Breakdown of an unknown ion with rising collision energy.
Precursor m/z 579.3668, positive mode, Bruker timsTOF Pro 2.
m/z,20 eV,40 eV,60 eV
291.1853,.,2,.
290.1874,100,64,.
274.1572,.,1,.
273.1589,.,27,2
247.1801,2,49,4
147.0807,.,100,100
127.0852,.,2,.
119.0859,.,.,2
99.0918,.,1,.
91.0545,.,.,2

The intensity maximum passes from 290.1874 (C16H24N3O2+) at low energy to 147.0807 (C10H11O+) at high energy.
Q: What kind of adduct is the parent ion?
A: [2M+H]+
Q: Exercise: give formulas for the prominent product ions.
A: 290.1874 C16H24N3O2+, 273.1589 C16H21N2O2+, 247.1801 C15H23N2O+, 147.0807 C10H11O+
Q: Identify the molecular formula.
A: C16H23N3O2
Q: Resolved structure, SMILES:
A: CCCc1ccc(C(=O)N2CCCN(C(N)=O)CC2)cc1
